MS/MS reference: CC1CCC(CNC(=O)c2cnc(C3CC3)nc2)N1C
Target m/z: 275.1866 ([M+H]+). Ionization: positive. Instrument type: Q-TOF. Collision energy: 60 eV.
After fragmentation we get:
119.0610 = 100 [C7H7N2+]; 92.0500 = 60 [C6H6N+]; 118.0532 = 30 [C7H6N2+]; 112.1126 = 24 [C7H14N+]; 93.0453 = 23 [C5H5N2+]; 98.0970 = 20 [C6H12N+]; 70.0654 = 14 [C4H8N+]; 68.0495 = 11 [C4H6N+]; 147.0557 = 11 [C8H7N2O+]; 82.0653 = 11 [C5H8N+]; 65.0387 = 8 [C5H5+]; 84.0810 = 7 [C5H10N+]; 79.0544 = 7 [C6H7+]; 78.0340 = 6 [C5H4N+]; 81.0703 = 6 [C6H9+]; 96.0807 = 5 [C6H10N+]
Collision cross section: 171.2
